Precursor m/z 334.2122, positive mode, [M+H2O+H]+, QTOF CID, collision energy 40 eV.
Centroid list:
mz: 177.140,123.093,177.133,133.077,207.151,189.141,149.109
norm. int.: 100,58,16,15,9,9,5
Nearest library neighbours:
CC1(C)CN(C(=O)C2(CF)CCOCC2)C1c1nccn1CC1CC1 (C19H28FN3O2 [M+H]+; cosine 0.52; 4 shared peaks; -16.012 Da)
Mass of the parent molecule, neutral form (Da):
315.1947
Which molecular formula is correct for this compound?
C18H25N3O2
Formula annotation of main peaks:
189.141 C12H17N2+, 177.140 C11H17N2+, 149.109 C9H13N2+, 133.077 C8H9N2+, 123.093 C7H11N2+
Proposed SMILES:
C#CCOCCC(=O)N1CC(C)(C)C1c1nccn1CC1CC1
